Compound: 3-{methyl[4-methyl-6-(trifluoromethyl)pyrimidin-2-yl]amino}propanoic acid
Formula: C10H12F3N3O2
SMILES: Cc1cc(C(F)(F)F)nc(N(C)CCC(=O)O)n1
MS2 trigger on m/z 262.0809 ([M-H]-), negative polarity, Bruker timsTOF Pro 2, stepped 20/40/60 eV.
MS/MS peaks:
strong (>30%): 190.0599 [C7H7F3N3-]
medium (5-30%): 170.0538 [C7H6F2N3-]
weak (<5%): 68.9971 [C3HO2-] 262.0811 [C10H11F3N3O2-]
